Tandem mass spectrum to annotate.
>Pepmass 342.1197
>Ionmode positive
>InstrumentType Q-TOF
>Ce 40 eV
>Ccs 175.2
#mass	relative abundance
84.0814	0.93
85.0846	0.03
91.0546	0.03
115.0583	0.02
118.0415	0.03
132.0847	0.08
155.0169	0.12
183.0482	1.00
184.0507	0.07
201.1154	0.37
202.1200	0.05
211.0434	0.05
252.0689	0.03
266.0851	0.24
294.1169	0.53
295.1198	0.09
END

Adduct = [M+H]+
Formula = C16H23NO3S2
Smiles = CCS(=O)(=O)c1cccc(CC(=O)N2CCCC2CSC)c1
